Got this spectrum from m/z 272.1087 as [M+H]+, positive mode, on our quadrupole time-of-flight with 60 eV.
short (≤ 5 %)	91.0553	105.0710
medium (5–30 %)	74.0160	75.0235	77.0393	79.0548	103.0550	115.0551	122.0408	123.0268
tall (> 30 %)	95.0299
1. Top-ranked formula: C16H14FNO2
2. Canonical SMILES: c1cc(C(=O)NC2(c3ccccc3)COC2)ccc1F
